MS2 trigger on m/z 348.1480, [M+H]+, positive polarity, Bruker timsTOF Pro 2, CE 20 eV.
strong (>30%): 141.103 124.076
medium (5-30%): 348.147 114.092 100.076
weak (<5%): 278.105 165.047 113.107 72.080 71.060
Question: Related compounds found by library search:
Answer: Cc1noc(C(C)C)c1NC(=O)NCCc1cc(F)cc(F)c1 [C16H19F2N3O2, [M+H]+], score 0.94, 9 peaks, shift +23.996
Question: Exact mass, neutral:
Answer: 347.1401
Question: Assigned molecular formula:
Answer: C18H22ClN3O2
Question: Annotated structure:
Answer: Cc1noc(C(C)C)c1NC(=O)NC1CC(c2ccc(Cl)cc2)C1
